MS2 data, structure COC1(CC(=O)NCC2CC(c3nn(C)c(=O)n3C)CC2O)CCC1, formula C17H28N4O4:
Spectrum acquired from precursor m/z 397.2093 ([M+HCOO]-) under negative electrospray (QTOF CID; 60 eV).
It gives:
Intermediate: 108.044 [C6H6NO-] / 121.077 / 123.043 [C7H7O2-] / 125.060 [C7H9O2-] / 163.075 [C10H11O2-] / 178.099 [C9H12N3O-] / 178.103 / 258.114 / 319.169 | Dominant: 110.061 [C6H8NO-] / 140.082 [C6H10N3O-]
